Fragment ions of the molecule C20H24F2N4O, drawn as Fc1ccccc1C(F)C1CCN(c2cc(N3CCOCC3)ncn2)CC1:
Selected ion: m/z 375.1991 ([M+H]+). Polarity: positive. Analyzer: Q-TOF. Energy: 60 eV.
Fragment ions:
[109.046,27];
[137.073,24];
[149.082,22];
[165.089,13];
[193.109,100];
[207.125,12];
[219.126,12];
[311.168,22]
